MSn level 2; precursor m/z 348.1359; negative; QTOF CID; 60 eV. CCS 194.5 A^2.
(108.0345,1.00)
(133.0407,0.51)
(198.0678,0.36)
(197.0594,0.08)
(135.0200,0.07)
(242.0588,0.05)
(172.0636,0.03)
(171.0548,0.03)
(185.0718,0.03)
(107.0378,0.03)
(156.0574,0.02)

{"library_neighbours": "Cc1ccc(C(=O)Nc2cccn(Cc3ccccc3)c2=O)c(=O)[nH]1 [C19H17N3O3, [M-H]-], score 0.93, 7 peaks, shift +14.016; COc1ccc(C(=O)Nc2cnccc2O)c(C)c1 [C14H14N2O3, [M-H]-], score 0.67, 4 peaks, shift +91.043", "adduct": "[M-H]-", "candidate_formulas": "C20H19N3O3 (+1.5 ppm), C10H25F2N5O2S2 (+4.0 ppm), C18H16FN7 (-5.6 ppm), C12H24ClN7OS (-5.7 ppm), C15H17F2N7O (-8.8 ppm); 65 CHNOPSFCl formulas within 10 ppm", "formula": "C20H19N3O3", "fragments": "242.0588 C12H8N3O3-, 198.0678 C11H8N3O-, 135.0200 C6H3N2O2-, 133.0407 C7H5N2O-, 108.0345 C5H4N2O-", "rdbe": "13", "smiles": "c1(C)ccc(Cn2cccc(NC(=O)c3c[nH]c(C)cc3=O)c2=O)cc1", "name": "6-methyl-N-{1-[(4-methylphenyl)methyl]-2-oxo-1,2-dihydropyridin-3-yl}-4-oxo-1,4-dihydropyridine-3-carboxamide"}
